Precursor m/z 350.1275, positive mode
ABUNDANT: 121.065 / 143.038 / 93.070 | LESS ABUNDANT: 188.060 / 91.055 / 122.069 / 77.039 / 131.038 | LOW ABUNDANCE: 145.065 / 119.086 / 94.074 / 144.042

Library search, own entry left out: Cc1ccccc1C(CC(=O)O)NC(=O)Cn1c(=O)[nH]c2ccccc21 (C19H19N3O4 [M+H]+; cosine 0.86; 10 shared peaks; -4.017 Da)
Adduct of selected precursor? [M+H]+
Determine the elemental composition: C17H20ClN3O3
What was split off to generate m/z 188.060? C10H10O2
Signature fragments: 91.055 = benzyl/tropylium; 77.039 = phenyl
Substructures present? carboxylic acid; amide; benzene ring; pyrazole; aryl chloride
Which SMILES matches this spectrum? Cc1ccccc1C(CC(=O)O)NC(=O)Cn1nc(C)c(Cl)c1C
What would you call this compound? 3-[2-(4-chloro-3,5-dimethyl-1H-pyrazol-1-yl)acetamido]-3-(2-methylphenyl)propanoic acid
Which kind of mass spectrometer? Bruker timsTOF Pro 2
Collision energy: 40 eV
Collision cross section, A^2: 185.7
